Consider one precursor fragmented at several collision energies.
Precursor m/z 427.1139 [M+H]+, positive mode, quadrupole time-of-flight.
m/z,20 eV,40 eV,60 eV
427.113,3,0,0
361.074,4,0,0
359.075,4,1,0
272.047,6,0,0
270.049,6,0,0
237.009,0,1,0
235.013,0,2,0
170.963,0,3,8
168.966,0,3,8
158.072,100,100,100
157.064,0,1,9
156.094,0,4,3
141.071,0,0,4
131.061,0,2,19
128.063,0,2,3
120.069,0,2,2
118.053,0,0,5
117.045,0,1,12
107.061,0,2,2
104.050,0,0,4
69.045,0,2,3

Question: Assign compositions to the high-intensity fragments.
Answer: 158.072 C9H8N3+, 117.045 C7H5N2+
Question: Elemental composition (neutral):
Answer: C21H23BrN4O
Question: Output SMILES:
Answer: Brc1ccc(C2(CNC(c3cccnc3)c3ncc[nH]3)CCOCC2)cc1
